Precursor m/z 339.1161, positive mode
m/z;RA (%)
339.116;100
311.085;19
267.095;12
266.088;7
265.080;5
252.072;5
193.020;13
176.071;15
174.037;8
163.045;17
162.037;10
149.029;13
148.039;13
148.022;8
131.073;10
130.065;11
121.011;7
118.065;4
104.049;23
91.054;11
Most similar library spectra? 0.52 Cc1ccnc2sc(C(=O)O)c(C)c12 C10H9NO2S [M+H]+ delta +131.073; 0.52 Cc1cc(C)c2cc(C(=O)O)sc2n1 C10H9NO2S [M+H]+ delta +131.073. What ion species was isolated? [M+H]+. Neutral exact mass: 338.1089. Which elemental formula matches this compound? C19H18N2O2S. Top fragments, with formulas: 311.085 C17H15N2O2S+; 267.095 C16H15N2S+; 176.071 C10H10NO2+; 148.039 C8H6NO2+; 104.049 C7H6N+. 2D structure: CCOC(=O)c1ccc(N(C)c2csc(-c3ccccc3)n2)cc1. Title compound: Neuropathiazol. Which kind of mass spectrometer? Orbitrap ID-X, MSn scans merged into one pseudo-MS2. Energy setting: NCE 15/20/40/45/60 merged.
